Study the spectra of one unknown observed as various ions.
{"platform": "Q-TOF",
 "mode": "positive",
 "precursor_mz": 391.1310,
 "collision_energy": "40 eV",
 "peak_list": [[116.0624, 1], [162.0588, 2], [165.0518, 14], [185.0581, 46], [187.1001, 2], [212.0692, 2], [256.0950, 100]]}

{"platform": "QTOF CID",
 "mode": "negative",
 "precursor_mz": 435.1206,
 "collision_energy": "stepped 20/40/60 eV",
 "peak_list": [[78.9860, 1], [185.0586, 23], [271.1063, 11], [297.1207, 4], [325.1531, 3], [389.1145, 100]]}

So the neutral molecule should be 390.1237 from 391.1310 as [M+H]+, 390.1224 from 435.1206 as [M+HCOO]-.
formula	C17H21F3N2O3S
fragments	from the [M+H]+ precursor, 256.0950 C13H13F3NO+, 185.0581 C10H8F3+
smiles	O=C(NCCN1CCS(=O)(=O)CC1)C1(c2ccc(C(F)(F)F)cc2)CC1
